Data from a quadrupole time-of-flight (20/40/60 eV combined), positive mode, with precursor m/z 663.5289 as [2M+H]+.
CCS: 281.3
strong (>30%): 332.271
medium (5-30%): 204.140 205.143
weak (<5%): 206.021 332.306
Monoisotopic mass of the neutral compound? 331.2624. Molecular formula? C20H33N3O. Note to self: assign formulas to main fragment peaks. 332.271 C20H34N3O+; 204.140 C13H18NO+. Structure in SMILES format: C(C1CCN(C(=O)c2cccc(NCC(C)(C)C)c2C)C1)N(C)C.
